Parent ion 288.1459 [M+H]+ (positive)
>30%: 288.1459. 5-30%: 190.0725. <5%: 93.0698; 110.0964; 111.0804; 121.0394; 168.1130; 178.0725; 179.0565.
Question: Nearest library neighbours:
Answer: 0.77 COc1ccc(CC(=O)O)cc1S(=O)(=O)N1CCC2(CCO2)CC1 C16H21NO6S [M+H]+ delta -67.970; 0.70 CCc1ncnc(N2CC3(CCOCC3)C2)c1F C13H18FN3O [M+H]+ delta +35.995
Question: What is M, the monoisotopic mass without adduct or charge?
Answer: 287.1382
Question: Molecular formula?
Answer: C14H17N5O2
Question: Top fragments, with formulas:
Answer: 190.0725 C8H8N5O+; 178.0725 C7H8N5O+
Question: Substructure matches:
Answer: amide; pyridine; pyrrolidine
Question: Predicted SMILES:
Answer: C1COCC12CCN(C(=O)c1ccnc3c1nnn3C)C2
Question: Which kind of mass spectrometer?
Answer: Orbitrap ID-X
Question: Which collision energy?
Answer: NCE 20%
